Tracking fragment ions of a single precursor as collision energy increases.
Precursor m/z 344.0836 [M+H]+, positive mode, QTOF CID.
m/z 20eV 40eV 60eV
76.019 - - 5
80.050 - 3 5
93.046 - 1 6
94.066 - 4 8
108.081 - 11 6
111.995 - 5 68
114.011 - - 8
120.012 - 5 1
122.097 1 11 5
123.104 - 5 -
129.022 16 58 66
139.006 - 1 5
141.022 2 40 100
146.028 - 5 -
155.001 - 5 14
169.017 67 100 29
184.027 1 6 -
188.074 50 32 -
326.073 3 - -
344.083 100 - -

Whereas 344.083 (C14H19ClN3O3S+) is the most intense fragment under gentle conditions, 141.022 (C6H6ClN2+) prevails under harsh ones.
Anyone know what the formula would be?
C14H18ClN3O3S
Tentative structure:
O=C(CN1CCS(=O)(=O)CC1C1CC1)Nc1ccc(Cl)cn1
